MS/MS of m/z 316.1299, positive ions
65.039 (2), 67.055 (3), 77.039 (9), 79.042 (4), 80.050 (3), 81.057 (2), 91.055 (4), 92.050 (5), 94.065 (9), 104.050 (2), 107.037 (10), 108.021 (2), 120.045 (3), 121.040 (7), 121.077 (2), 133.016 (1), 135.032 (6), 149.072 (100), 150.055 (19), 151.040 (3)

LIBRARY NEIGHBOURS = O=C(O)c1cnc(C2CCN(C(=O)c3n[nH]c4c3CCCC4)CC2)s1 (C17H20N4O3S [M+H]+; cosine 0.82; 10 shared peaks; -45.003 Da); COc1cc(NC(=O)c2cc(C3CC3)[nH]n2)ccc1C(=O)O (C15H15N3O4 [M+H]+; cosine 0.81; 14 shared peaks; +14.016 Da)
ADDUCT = [M+H]+
FORMULA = C16H17N3O4
FRAGMENTS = 150.055 C8H8NO2+, 149.072 C8H9N2O+, 107.037 C6H5NO+, 94.065 C6H8N+, 77.039 C6H5+
GROUPS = carboxylic acid; amide; methoxy; benzene ring; pyrazole
SMILES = COc1cc(NC(=O)c2n[nH]c3c2CCCC3)ccc1C(=O)O
NAME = 2-methoxy-4-(4,5,6,7-tetrahydro-1H-indazole-3-amido)benzoic acid
INSTRUMENT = Bruker timsTOF Pro 2
COLLISION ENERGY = 60 eV
CCS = 178.4
